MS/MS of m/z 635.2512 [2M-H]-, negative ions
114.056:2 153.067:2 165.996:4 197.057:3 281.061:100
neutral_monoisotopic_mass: 318.1304. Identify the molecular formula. C13H17F3N4O2. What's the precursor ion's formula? C26H33F6N8O4-. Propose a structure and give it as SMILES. OC1(C(F)(F)F)CCCN(C(=O)Nc2ccnc(C)n2)CC1. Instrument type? Bruker timsTOF Pro 2. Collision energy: 40 eV. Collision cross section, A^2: 244.3.
